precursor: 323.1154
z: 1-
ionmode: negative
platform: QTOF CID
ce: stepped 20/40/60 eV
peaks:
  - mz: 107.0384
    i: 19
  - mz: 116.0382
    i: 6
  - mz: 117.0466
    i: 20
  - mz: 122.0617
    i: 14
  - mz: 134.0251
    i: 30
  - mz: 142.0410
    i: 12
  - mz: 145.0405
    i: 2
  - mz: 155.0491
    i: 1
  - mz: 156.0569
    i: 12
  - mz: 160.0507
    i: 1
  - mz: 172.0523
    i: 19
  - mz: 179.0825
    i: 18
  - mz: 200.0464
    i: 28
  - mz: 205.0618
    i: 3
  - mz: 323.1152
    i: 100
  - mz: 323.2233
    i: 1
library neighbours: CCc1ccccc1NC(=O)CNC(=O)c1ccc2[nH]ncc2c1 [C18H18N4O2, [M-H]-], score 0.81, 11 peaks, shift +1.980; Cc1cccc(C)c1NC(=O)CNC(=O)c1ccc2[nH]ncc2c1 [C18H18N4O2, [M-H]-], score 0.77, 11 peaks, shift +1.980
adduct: [M-H]-
candidate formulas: C10H22ClN6O2P (-1.1 ppm), C17H16N4O3 (+1.3 ppm), C11H22Cl2N6O (-1.7 ppm), C16H20O7 (+5.5 ppm), C7H17ClF4N8 (+8.0 ppm); 51 CHNOPSFCl formulas within 10 ppm
formula: C17H16N4O3
fragments: 200.0464 C10H6N3O2-, 134.0251 C7H4NO2-, 117.0466 C7H5N2-
smiles: c12ccc(C(=O)NCC(=O)Nc3cccc(OC)c3)cc1cn[nH]2
